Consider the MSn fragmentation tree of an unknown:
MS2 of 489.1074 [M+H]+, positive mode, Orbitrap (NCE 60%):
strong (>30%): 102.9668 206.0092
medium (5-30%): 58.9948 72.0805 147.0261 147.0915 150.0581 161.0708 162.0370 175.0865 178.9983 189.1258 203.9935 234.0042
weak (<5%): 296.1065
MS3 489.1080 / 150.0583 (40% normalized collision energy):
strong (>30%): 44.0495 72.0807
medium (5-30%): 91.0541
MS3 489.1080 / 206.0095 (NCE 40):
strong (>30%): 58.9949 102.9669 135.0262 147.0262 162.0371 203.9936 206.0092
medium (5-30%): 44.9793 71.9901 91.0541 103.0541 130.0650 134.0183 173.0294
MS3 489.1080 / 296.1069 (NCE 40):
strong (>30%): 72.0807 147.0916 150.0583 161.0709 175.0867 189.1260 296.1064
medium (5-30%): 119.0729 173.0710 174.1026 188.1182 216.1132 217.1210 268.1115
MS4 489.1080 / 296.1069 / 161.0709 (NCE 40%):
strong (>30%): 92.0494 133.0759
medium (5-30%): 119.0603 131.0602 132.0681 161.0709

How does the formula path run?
C22H25N4O3S3+, minus C17H13N3OS2 gives C5H12NO2S+
C22H25N4O3S3+, minus C12H17N3O3S gives C10H8NS2+
- What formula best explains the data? C22H24N4O3S3
- Suggested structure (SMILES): c1(-c2ccccc2)csc(SCC(=O)Nc2ccccc2N2CCN(S(C)(=O)=O)CC2)n1
